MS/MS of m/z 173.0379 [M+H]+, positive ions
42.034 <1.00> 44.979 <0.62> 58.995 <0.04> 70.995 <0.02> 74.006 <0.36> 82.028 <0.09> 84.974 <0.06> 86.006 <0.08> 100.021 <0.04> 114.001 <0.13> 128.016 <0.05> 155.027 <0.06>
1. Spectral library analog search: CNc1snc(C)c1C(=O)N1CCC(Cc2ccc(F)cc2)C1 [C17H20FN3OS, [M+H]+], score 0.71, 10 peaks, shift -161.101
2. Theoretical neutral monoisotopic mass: 172.0306
3. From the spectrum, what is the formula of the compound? C6H8N2O2S
4. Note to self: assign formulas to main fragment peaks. 155.027 C6H7N2OS+, 128.016 C5H6NOS+, 114.001 C4H4NOS+, 100.021 C4H6NS+, 86.006 C3H4NS+
5. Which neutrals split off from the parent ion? H2O (water) to 155.027
6. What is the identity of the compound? 3-methyl-5-(methylamino)-1,2-thiazole-4-carboxylic acid
7. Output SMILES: CNc1snc(C)c1C(=O)O
8. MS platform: Orbitrap ID-X
9. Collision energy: 60% (normalized)
